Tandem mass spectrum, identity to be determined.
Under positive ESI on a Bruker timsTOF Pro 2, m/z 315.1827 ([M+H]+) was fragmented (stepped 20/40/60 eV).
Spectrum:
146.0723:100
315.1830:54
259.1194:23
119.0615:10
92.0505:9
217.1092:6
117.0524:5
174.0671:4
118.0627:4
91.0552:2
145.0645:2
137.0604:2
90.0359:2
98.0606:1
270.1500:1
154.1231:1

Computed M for [M+H]+: 315.1827 - 1.0073 = 314.1754
26 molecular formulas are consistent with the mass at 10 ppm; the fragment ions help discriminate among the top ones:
C10H22N10S +1.5 ppm, 88%
C15H27N2O3P -1.6 ppm, 96%
C17H22N4O2 +3.7 ppm, 96%
C10H19FN10O +8.6 ppm, 95%
Result: C17H22N4O2 (+3.7 ppm, RDBE 9). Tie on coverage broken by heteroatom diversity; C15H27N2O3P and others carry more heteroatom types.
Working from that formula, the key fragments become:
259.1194 C13H15N4O2+, loss of C4H8
217.1092 C11H13N4O+, loss of C6H10O
174.0671 C9H8N3O+, loss of C8H15NO
146.0723 C8H8N3+, loss of C9H15NO2
92.0505 C6H6N+, loss of C11H17N3O2
Proposed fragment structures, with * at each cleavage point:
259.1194 *C1COCCN1C(=O)Cn1ncc2cc(C)cnc21
217.1092 *CCN(*)C(=O)Cn1ncc2cc(C)cnc21
174.0671 *C(=O)Cn1ncc2cc(C)cnc21
146.0723 *Cn1ncc2cc(C)cnc21
The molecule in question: 1-[3-(cyclopropylmethyl)morpholin-4-yl]-2-{5-methyl-1H-pyrazolo[3,4-b]pyridin-1-yl}ethan-1-one (C17H22N4O2), SMILES Cc1cnc2c(cnn2CC(=O)N2CCOCC2CC2CC2)c1.
A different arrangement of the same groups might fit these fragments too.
